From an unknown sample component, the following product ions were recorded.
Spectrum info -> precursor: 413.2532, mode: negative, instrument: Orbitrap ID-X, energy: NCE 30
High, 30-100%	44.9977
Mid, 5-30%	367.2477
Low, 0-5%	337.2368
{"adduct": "[M+HCOO]-", "neutral_mass": "368.2563", "precursor_ion": "C22H37O7-", "fragments": "367.2477 C21H35O5-", "neutral_losses": "CH2O2 (formic acid from the adduct) to 367.2477", "formula": "C21H36O5", "rdbe": "4", "class": "Hydroxysteroids", "groups": "alcohol, steroid-type tetracycle", "smiles": "CC12CCC(O)CC1CCC1C2C(O)CC2(C)C1CCC2(O)C(O)CO", "name": "Cortol"}
